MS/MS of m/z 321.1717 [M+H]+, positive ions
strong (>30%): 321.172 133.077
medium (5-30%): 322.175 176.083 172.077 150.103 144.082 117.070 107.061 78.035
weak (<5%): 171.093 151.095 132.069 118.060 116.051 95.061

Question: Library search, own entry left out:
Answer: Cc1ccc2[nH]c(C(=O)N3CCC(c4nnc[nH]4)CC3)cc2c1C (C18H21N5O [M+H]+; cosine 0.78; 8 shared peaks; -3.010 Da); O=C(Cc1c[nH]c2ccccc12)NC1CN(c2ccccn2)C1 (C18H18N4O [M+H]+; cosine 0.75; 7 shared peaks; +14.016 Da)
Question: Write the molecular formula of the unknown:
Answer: C19H20N4O
Question: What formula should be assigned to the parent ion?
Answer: C19H21N4O+
Question: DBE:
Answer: 12
Question: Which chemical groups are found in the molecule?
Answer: amide, benzene ring, pyridine, indole
Question: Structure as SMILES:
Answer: CCc1cccc2[nH]c(C(=O)NC3CN(c4ccccn4)C3)cc12
Question: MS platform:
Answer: Bruker timsTOF Pro 2
Question: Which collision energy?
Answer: 20/40/60 eV combined
Question: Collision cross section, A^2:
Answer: 187.4
